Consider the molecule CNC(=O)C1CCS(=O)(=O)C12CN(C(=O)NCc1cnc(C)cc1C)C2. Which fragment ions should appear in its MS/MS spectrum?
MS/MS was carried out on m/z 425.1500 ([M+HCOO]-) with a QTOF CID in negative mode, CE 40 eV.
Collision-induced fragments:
large (30-100%)	217.065 [C8H13N2O3S-]
medium (5-30%)	96.082 [C6H10N-], 125.072 [C6H9N2O-], 128.018 [C5H6NOS-], 151.088 [C8H11N2O-], 153.103 [C8H13N2O-], 160.044 [C6H10NO2S-]
small (0-5%)	63.962 [O2S-], 64.970 [HO2S-], 90.986 [C2H3O2S-], 136.077 [C8H10NO-]
CCS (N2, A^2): 197.6
